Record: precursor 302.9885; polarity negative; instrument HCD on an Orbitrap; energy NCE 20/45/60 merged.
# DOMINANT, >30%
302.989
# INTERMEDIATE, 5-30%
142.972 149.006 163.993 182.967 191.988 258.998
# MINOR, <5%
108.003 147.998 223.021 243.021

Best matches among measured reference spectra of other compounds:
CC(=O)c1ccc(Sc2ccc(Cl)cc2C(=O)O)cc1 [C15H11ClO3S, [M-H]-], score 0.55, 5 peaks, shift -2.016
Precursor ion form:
[M-H]-
Calc. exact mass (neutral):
303.9961
Formula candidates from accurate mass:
C15H9ClO3S (-1.0 ppm), C8H9ClN6OS2 (-3.3 ppm), C10H12ClF3OS2 (-4.1 ppm); 36 CHNOPSFCl formulas within 5 ppm
Chemical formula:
C15H9ClO3S
Key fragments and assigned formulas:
258.998 C14H8ClOS-; 191.988 C9H4O3S-; 149.006 C8H5OS-
Substructure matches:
benzene ring, aryl chloride
Structure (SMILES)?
O=c1oc2ccccc2c(O)c1Sc1ccc(Cl)cc1
What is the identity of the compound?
3-[(4-chlorophenyl)sulfanyl]-4-hydroxy-2H-chromen-2-one
